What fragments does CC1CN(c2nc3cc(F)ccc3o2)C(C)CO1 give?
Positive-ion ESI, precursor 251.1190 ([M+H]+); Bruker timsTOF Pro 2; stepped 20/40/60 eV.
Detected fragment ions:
83.029   10%
111.024   11%
152.040   26%
153.046   18%
165.046   11%
193.078   60%
251.120   100%
CCS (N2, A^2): 154.8
